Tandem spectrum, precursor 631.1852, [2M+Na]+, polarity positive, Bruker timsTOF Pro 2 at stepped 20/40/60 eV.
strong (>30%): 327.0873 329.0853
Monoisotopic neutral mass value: 304.0979
Formula: C16H17ClN2O2
State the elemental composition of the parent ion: C32H34Cl2N4NaO4+
